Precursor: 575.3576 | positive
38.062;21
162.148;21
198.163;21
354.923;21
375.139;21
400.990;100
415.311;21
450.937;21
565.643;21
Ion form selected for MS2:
[2M+Na]+
Neutral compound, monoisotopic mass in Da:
276.1838
Q: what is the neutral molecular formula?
C16H24N2O2
Suggested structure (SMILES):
CCC(Cc1ccc(C)cc1)NC(=O)N1CCOCC1
Instrument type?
Bruker timsTOF Pro 2
Collision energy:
40 eV
Collision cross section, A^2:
227.2
